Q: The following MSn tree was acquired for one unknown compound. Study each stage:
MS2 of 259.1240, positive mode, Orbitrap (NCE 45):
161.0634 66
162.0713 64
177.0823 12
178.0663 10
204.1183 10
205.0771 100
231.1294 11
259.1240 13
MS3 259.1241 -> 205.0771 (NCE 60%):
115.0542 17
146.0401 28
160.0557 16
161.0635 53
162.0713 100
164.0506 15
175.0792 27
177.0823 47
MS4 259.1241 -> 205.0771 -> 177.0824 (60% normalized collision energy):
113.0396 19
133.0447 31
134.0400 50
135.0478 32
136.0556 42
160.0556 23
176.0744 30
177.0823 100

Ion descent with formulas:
C15H16FN2O+ -(C4H6)-> C11H10FN2O+ -(CO)-> C10H10FN2+
The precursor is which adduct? [M+H]+
Determine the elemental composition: C15H15FN2O
Enter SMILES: Cc1cc(C(=O)NCC2CC2)c2ccc(F)cc2n1
